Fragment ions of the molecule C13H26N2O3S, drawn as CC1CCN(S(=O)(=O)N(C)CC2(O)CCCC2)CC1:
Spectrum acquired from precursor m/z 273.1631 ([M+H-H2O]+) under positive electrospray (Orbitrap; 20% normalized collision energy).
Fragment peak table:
      m/e INTENSITY assignment
  273.163      82.9 C13H25N2O2S+
  213.001      21.7
  205.100      38.4 C8H17N2O2S+
  194.990     100.0
  193.100      20.2 C7H17N2O2S+
  191.085       6.5 C7H15N2O2S+
  185.006       4.4
  162.058       7.0 C6H12NO2S+
  112.112       4.6   C7H14N+
  110.096      25.6   C7H12N+
  108.011       4.6 C2H6NO2S+
   98.096      24.3   C6H12N+
   81.070      50.6     C6H9+
   79.054       4.1     C6H7+
   79.021       5.4
   70.065       7.1    C4H8N+
